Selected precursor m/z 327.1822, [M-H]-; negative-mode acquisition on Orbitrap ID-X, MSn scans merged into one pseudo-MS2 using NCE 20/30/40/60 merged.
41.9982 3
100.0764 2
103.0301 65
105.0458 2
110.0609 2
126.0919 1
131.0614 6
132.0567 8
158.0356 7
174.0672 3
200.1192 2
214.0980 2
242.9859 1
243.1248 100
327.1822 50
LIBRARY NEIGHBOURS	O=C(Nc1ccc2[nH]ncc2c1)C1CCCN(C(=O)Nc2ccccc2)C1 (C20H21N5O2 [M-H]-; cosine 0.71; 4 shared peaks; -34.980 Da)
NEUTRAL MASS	328.1899
CANDIDATE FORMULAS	C18H24N4O2 (-1.4 ppm), C15H30F2O3S (+3.4 ppm), C11H24N10S (-3.5 ppm), C13H27F3N4S (-4.2 ppm); 17 CHNOPSFCl formulas within 5 ppm
FORMULA	C18H24N4O2
DIAGNOSTIC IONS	41.9982 = cyanate
GROUPS	amide, nitrile, pyridine, piperidine
SMILES	CCC(C)C(=O)N1CCCC(C(=O)NCc2ccnc(C#N)c2)C1
